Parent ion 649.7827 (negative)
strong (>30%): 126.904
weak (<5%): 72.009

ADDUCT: [M-H]-
FORMULA: C15H12I3NO4
DIAGNOSTIC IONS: 126.904 = iodide
NP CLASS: Amino acids and Peptides; Small peptides
NAME: liothyronine
SMILES: NC(Cc1cc(I)c(Oc2ccc(O)c(I)c2)c(I)c1)C(=O)O
INSTRUMENT: Orbitrap ID-X
COLLISION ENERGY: NCE 60%
